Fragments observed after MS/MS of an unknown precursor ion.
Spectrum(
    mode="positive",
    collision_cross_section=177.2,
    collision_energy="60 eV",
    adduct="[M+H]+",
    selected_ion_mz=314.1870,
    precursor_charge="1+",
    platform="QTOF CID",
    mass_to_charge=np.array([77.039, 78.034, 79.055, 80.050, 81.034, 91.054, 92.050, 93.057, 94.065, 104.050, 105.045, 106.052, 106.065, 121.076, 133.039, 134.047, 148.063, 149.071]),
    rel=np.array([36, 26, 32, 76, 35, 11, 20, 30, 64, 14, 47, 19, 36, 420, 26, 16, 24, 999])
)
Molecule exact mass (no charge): 313.1790
What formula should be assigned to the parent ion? C18H24N3O2+
Annotate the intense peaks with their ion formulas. 149.071 C8H9N2O+, 121.076 C7H9N2+, 80.050 C5H6N+
What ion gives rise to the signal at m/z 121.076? C7H9N2+
Determine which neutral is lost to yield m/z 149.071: C10H15NO
Which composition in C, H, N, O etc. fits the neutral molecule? C18H23N3O2
Double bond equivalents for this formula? 9
Substructures: urea; pyridine; furan
What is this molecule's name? N-(2,6-dimethylpyridin-3-yl)-2-(furan-2-yl)azepane-1-carboxamide
Propose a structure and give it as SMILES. Cc1ccc(NC(=O)N2CCCCCC2c2ccco2)c(C)n1
